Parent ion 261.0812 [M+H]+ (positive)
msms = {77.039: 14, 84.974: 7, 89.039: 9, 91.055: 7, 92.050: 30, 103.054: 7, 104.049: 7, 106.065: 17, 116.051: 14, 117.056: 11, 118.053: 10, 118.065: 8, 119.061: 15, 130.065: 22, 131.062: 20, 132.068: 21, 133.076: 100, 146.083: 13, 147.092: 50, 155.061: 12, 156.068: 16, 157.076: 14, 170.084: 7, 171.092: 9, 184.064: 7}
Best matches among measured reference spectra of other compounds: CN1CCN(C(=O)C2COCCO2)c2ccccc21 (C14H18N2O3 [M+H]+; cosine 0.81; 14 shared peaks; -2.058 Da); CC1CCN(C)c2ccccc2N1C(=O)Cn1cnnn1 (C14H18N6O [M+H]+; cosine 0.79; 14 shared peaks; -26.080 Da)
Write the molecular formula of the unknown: C12H12N4OS
Fragment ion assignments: 147.092 C9H11N2+, 133.076 C8H9N2+, 92.050 C6H6N+
Anything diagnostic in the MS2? 77.039 = phenyl
Resolved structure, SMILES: N1(C(=O)c2csnn2)CCN(C)c2ccccc21
Name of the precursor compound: 1-methyl-4-(1,2,3-thiadiazole-4-carbonyl)-1,2,3,4-tetrahydroquinoxaline
MS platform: Bruker timsTOF Pro 2
CE: 60 eV
Collision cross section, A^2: 153.2
